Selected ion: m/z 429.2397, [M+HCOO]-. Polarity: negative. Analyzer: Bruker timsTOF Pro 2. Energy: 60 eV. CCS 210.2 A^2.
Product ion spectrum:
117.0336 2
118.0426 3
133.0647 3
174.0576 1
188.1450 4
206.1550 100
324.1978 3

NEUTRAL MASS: 384.2413
FORMULA: C23H32N2O3
SMILES: C(NC(=O)CC(NC(C)=O)c1ccc(OC)cc1)C12CC3CC(CC(C3)C1)C2
